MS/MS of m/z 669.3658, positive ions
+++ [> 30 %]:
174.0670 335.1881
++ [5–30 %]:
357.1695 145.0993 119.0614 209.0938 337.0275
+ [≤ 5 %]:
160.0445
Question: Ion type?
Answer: [2M+H]+
Question: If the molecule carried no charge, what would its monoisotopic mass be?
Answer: 334.1794
Question: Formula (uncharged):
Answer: C20H22N4O
Question: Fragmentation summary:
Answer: 335.1881 C20H23N4O+; 174.0670 C9H8N3O+; 145.0993 C11H13+
Question: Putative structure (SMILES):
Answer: Cn1ncc(C(=O)NCC2(Cc3ccccc3)CC2)c1-n1cccc1
Question: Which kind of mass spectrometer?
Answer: Bruker timsTOF Pro 2
Question: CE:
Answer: stepped 20/40/60 eV
Question: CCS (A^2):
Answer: 248.5
